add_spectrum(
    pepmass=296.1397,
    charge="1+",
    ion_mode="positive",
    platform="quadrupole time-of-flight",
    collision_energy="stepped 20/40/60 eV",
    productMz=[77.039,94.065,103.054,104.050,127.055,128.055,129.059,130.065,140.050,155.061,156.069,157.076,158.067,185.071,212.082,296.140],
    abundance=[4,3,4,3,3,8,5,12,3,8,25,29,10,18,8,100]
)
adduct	[M+H]+
precursor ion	C17H18N3O2+
diagnostic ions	77.039 = phenyl
formula	C17H17N3O2
rdbe	11
groups	amide; alcohol; benzene ring; pyrrolidine
smiles	O=C(c1cnnc(-c2ccccc2)c1)N1CC(O)C2(CC2)C1
